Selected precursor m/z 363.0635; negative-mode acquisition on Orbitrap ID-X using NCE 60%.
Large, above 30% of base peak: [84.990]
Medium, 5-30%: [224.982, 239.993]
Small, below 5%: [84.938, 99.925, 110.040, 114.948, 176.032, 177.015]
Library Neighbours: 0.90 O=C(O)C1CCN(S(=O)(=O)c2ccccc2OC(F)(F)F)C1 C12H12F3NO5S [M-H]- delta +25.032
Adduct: [M-H]-
Formula: C14H15F3N2O4S
Precursor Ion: C14H14F3N2O4S-
Groups: alcohol, sulfonamide, benzene ring, trifluoromethyl
Smiles: Cn1cccc1C(O)CNS(=O)(=O)c1ccc(OC(F)(F)F)cc1
